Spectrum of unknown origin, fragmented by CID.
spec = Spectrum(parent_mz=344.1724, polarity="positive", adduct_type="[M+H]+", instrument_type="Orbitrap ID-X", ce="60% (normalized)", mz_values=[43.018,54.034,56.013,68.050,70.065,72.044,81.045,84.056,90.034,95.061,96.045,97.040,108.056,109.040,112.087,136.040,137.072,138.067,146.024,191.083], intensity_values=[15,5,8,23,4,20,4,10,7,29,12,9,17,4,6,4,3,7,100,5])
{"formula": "C17H21N5O3", "groups": "amide; urea; benzene ring; pyrrolidine", "smiles": "Cc1nc(C2CCN(C(=O)Nc3ccc(C(=O)N(C)C)cc3)C2)no1"}
